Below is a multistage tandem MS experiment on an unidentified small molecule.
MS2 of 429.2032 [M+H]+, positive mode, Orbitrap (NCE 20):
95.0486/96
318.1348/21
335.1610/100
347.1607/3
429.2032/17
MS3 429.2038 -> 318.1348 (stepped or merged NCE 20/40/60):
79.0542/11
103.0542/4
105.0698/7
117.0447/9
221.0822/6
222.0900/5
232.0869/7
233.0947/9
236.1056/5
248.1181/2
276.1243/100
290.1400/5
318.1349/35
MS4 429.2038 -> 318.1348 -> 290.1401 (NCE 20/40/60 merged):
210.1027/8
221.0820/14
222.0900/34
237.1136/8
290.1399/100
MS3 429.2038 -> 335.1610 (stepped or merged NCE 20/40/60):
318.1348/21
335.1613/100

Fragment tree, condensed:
C24H25N6O2+ -(C6H9NO)-> C18H16N5O+ -(CO)-> C17H16N5+
C24H25N6O2+ -(C6H6O)-> C18H19N6O+
Q: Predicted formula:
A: C24H24N6O2
Q: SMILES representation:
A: Cc1ccc(CNC(=O)CCc2nnc3c4cc(-c5ccc(C)c(C)c5)nn4ccn23)o1
